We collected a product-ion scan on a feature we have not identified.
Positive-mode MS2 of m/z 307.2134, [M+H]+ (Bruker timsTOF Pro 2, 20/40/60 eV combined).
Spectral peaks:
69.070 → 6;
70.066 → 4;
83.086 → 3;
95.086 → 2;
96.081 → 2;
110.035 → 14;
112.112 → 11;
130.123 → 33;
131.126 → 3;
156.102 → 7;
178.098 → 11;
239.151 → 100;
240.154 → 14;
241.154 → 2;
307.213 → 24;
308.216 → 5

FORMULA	C16H26N4O2
SMILES	CC(C1CC1)n1cc(NC(=O)N2CCC(C)(CO)CC2)cn1
